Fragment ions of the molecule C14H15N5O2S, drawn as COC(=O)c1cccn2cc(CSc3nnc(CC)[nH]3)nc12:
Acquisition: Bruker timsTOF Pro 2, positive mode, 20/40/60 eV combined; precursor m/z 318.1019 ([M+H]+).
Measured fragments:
92.0501 = 3 / 103.0297 = 3 / 103.0422 = 5 / 104.0502 = 4 / 129.0446 = 11 = C8H5N2+ / 130.0532 = 35 = C8H6N2+ / 131.0249 = 6 = C7H3N2O+ / 158.0485 = 22 / 161.0174 = 6 = C8H5N2S+ / 163.0507 = 13 = C8H7N2O2+ / 189.0126 = 26 = C9H5N2OS+ / 189.0667 = 62 = C10H9N2O2+ / 221.0389 = 60 = C10H9N2O2S+ / 286.0766 = 6 = C13H12N5OS+ / 318.1027 = 100 = C14H16N5O2S+
